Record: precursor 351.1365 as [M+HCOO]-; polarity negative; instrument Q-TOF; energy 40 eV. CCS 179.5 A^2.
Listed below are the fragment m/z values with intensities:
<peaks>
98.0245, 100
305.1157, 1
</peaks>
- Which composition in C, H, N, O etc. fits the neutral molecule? C16H19FN2O3
- List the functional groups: amide, imide, benzene ring, aryl fluoride
- Compound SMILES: O=C(CCN1C(=O)CCC1=O)NCCCc1cccc(F)c1
